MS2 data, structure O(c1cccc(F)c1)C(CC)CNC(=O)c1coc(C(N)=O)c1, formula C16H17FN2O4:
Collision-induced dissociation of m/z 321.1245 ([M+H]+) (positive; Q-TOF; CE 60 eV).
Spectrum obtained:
Tall (over 30%): 92.998 [C5HO2+]	95.013	120.993	138.019
Medium (5 to 30%): 70.029	82.027 [C4H4NO+]	82.030	112.040	139.004
Short (up to 5%): 94.029	121.025
CCS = 247.8
